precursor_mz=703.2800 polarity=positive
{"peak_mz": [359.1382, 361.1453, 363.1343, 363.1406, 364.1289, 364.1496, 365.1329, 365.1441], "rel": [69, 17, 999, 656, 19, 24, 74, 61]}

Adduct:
[2M+Na]+
What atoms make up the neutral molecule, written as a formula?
C16H24N2O4S
Instrument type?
Bruker timsTOF Pro 2
CE:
20 eV
CCS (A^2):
255.8
